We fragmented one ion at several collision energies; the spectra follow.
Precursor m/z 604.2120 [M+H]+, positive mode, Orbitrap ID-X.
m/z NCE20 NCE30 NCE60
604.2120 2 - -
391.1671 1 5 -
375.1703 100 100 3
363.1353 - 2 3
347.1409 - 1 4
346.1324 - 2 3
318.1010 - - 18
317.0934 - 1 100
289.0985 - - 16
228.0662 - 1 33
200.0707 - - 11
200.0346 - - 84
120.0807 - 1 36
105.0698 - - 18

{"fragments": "375.1703 C23H23N2O3+; 228.0662 C13H10NO3+; 200.0707 C12H10NO2+; 120.0807 C8H10N+; 105.0698 C8H9+", "formula": "C32H33N3O7S", "class": "Pyrroloquinolines", "smiles": "CCOc1c2c(c(OCC)c3ncccc13)CN(c1ccc(CS(=O)(=O)NC(=O)Cc3ccccc3OC)cc1C)C2=O"}
